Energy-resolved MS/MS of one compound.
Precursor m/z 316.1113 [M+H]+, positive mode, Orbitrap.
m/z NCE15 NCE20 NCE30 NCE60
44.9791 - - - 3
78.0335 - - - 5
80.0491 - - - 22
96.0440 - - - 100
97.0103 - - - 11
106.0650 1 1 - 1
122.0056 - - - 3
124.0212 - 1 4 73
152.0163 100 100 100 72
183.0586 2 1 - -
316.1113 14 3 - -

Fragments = 152.0163 C7H6NOS+, 124.0212 C6H6NS+, 80.0491 C5H6N+
Formula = C16H17N3O2S
Smiles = CNC(=O)Cc1ccc(NC(=O)c2cccnc2SC)cc1
